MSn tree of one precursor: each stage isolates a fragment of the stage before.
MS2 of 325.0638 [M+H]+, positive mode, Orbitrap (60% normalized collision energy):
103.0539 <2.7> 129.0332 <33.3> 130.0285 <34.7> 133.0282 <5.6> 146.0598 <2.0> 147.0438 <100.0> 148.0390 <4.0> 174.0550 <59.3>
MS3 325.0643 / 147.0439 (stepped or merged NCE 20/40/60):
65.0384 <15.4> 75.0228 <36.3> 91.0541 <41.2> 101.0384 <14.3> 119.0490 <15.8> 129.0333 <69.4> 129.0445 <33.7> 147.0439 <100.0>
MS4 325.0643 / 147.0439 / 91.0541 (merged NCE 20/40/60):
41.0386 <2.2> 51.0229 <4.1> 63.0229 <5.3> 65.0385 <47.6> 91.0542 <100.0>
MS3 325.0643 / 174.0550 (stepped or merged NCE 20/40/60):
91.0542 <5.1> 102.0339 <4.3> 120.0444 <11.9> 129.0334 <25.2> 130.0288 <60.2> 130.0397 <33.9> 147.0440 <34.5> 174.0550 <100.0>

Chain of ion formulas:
C17H13N2O3S+, minus C7H5NOS gives C10H8NO2+
{"formula": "C17H12N2O3S", "smiles": "O=C1c2ccccc2C(=O)N1CCSc1nc2ccccc2o1"}
